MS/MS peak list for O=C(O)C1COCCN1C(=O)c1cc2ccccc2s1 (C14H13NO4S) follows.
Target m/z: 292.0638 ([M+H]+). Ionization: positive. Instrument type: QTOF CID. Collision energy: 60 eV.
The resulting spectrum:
[89.039, 100.0];[133.011, 69.1] "C8H5S+";[161.006, 29.3] "C9H5OS+"
